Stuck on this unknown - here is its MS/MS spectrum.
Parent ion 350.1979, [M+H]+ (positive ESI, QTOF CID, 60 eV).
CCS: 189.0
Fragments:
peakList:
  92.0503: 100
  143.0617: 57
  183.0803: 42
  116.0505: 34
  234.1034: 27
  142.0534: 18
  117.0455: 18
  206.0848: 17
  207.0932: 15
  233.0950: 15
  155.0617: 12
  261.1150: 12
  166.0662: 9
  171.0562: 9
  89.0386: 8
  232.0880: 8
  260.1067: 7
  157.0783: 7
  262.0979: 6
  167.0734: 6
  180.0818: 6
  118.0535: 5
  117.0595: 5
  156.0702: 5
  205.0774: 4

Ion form [M+H]+; neutral M computed as 350.1979 - 1.0073 = 349.1906.
With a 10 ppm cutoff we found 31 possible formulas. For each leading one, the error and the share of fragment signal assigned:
C20H23N5O +1.0 ppm, 100%
C17H24FN5O2 -2.2 ppm, 76%
C18H28N3O2P -3.7 ppm, 79%
C17H27N5OS -8.6 ppm, 72%
Preferred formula C20H23N5O -- +1.0 ppm, RDBE 12, strongest fragment support.
Fragment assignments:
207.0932 C14H11N2+, loss of C6H13N3O
206.0848 C14H10N2+, loss of C6H14N3O
143.0617 C9H7N2+, loss of C11H17N3O
142.0534 C9H6N2+, loss of C11H18N3O
117.0455 C7H5N2+, loss of C13H19N3O
116.0505 C8H6N+, loss of C12H18N4O
92.0503 C6H6N+, loss of C14H18N4O
Assign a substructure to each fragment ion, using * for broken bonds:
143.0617 *c1cccc(-n2cccn2)c1
142.0534 *c1cccc(-n2cccn2)c1
117.0455 *CN(*)Cc1ccncc1
92.0503 *Cc1ccncc1
The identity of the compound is CN(C)CCN(Cc1ccncc1)C(=O)c1cccc(-n2cccn2)c1, formula C20H23N5O.
